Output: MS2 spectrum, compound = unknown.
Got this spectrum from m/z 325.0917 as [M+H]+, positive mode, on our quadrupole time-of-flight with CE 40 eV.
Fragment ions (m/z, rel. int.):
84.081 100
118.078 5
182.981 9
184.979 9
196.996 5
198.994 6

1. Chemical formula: C15H21BrN2O
2. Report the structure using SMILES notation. Cc1cc(CCC(=O)N2CCCC(N)C2)ccc1Br
